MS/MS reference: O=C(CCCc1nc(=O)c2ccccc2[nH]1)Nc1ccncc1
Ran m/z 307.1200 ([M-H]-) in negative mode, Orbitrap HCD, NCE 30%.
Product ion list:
[159.055, 100] (C9H7N2O-); [213.066, 79] (C12H9N2O2-); [307.119, 55] (C17H15N4O2-); [171.055, 46] (C10H7N2O-); [93.045, 45] (C5H5N2-); [147.056, 30] (C8H7N2O-)
